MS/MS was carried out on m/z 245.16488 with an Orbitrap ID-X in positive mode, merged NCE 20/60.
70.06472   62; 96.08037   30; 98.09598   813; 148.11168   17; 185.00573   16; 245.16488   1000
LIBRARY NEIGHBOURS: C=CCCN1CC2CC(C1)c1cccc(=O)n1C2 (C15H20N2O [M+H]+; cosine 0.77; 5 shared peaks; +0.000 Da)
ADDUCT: [M+H]+
CANDIDATE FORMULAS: C15H20N2O (+0.2 ppm), C12H21FN2O2 (-4.5 ppm)
FORMULA: C15H20N2O
FRAGMENTS: 98.09598 C6H12N+, 96.08037 C6H10N+, 70.06472 C4H8N+
CLASS: Alkaloids and derivatives / Lupin alkaloids
SMILES: O=c1cccc2n1CC1CC2CN2CCCCC12
